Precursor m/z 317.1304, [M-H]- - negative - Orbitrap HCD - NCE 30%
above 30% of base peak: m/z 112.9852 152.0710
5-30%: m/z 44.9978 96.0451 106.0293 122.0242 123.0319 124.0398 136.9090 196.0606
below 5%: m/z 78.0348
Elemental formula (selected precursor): C17H18FN2O3-
Determine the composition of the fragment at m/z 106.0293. C6H4NO-
Provide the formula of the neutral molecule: C17H19FN2O3
Anyone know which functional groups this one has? amide; benzene ring; pyridine; aryl fluoride
Structure, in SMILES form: CCOc1cn(C)c(C(=O)NCCc2ccc(F)cc2)cc1=O
